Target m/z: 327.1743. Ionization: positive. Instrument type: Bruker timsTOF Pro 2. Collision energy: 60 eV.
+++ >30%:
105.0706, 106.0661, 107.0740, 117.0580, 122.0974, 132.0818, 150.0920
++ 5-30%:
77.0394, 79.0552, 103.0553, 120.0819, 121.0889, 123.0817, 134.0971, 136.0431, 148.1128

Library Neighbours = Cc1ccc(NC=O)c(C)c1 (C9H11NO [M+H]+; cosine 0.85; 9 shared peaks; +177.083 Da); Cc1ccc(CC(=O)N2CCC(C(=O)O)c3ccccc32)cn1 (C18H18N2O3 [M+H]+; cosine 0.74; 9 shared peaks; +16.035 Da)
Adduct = [M+H]+
Candidate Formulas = C16H26N2O3S (+1.9 ppm), C19H22F4 (+3.9 ppm), C10H27N6O2PS (+5.0 ppm); 38 CHNOPSFCl formulas within 10 ppm
Formula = C16H26N2O3S
Precursor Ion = C16H27N2O3S+
Fragments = 150.0920 C9H12NO+; 136.0431 C4H10NO2S+; 134.0971 C9H12N+; 132.0818 C9H10N+; 122.0974 C8H12N+; 117.0580 C8H7N+; 105.0706 C8H9+; 103.0553 C8H7+
Name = N-(2,5-dimethylphenyl)-2-(N-methylethanesulfonamido)-N-(propan-2-yl)acetamide
Smiles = CCS(=O)(=O)N(C)CC(=O)N(c1cc(C)ccc1C)C(C)C
